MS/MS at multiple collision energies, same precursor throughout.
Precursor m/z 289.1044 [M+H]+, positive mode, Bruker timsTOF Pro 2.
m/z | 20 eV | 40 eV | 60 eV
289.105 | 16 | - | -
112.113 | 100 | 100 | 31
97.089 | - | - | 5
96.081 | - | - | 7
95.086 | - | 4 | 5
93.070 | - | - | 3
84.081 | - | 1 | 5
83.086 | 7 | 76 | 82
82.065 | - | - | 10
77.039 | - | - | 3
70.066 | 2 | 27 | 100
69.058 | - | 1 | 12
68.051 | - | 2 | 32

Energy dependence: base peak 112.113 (C7H14N+) at low CE -> 70.066 (C4H8N+) at high CE.
1. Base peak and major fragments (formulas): 112.113 C7H14N+; 83.086 C6H11+; 82.065 C5H8N+; 70.066 C4H8N+; 69.058 C4H7N+; 68.051 C4H6N+
2. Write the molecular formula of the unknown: C12H20N2O2S2
3. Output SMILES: Cc1csc(S(=O)(=O)NC2CCNCC2(C)C)c1
